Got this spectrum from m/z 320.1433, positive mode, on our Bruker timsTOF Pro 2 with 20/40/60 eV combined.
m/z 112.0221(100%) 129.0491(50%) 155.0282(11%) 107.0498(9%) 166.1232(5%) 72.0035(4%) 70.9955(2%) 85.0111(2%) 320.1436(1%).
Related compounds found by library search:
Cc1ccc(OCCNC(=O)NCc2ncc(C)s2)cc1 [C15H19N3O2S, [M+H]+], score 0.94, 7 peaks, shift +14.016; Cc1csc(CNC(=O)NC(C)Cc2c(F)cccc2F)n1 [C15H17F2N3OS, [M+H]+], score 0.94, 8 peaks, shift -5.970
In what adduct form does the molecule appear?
[M+H]+
What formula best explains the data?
C16H21N3O2S
Formula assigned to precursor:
C16H22N3O2S+
Major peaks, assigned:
166.1232 C10H16NO+, 155.0282 C6H7N2OS+, 129.0491 C5H9N2S+, 112.0221 C5H6NS+, 107.0498 C7H7O+
Structural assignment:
Cc1csc(CNC(=O)NC(C)CCc2ccc(O)cc2)n1
